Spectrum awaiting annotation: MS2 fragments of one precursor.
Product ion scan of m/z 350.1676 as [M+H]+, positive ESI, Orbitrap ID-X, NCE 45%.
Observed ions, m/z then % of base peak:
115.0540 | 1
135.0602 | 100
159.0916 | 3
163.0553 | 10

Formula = C21H20FN3O
Smiles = Cc1nc2ccccc2n1C1CN(C(=O)C2(c3ccc(F)cc3)CC2)C1
